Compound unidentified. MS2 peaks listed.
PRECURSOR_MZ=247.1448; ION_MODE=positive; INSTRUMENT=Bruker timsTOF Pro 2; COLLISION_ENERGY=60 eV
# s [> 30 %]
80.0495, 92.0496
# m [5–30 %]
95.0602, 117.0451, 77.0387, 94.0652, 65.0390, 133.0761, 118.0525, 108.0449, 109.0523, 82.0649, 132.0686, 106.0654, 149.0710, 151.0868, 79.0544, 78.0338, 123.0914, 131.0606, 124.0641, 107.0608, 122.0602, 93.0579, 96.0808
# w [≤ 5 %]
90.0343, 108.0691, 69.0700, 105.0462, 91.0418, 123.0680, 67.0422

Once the [M+H]+ adduct is accounted for, M = 247.1448 - 1.0073 = 246.1375 Da.
Filtering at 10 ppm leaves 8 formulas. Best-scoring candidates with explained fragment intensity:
C7H18N8S 0.0 ppm, 69%
C14H18N2O2 +2.8 ppm, 99%
C7H15FN8O +9.1 ppm, 95%
Formula C14H18N2O2 matches the most product ion signal (+2.8 ppm, 7 rings plus double bonds).
Peak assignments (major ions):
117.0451 C7H5N2+, loss of C7H14O2
95.0602 C5H7N2+, loss of C9H12O2
92.0496 C6H6N+, loss of C8H13NO2
80.0495 C5H6N+, loss of C9H13NO2
77.0387 C6H5+, loss of C8H14N2O2
The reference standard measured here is 1-[(1S)-2,2-dimethylcyclopropanecarbonyl]-6-methyl-1H,2H,3H-pyrido[2,3-b][1,4]oxazine, C14H18N2O2, Cc1ccc2c(n1)OCCN2C(=O)C1CC1(C)C.
Some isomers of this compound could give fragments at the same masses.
